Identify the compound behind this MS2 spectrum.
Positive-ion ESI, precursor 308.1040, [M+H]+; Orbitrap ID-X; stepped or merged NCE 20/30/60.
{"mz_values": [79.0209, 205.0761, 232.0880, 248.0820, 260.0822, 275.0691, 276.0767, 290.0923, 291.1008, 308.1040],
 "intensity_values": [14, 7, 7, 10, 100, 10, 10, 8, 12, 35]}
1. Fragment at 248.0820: C15H10N3O+
2. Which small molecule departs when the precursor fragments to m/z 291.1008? HO
3. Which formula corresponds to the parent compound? C17H13N3O3
4. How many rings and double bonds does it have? 13
5. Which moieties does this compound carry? phenol, methoxy, benzene ring, indole
6. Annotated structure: O=Nc1c(-c2c(O)[nH]c3ccc(OC)cc23)[nH]c2ccccc12
